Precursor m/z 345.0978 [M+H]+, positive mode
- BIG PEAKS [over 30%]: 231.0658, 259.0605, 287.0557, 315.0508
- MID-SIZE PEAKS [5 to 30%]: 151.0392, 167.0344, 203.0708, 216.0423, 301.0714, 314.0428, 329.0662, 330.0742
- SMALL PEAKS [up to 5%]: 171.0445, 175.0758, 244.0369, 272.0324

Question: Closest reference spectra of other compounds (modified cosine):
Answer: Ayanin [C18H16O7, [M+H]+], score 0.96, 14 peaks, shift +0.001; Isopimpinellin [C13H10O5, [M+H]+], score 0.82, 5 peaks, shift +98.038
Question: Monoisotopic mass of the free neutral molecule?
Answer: 344.0896
Question: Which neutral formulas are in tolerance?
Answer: C19H12N4O3 (-1.2 ppm), C9H18FN4O7P (+2.4 ppm), C18H16O7 (+2.7 ppm), C16H18F2O4S (+3.3 ppm), C14H15F3N4OS (-3.9 ppm); 47 CHNOPSFCl formulas within 5 ppm
Question: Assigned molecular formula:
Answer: C18H16O7
Question: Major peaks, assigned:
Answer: 329.0662 C17H13O7+; 315.0508 C16H11O7+; 287.0557 C15H11O6+
Question: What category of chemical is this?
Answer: Flavonoids / O-methylated flavonoids
Question: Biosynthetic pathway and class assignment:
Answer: Shikimates and Phenylpropanoids / Flavonoids / Flavonols
Question: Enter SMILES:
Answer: COc1cc(O)c2c(=O)c(OC)c(-c3ccc(O)c(OC)c3)oc2c1
Question: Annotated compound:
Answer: Pachypodol
Question: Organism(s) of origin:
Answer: Pogostemon cablin, Physalis coztomatl and 30 more
Question: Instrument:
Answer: Orbitrap ID-X
Question: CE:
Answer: 60% (normalized)
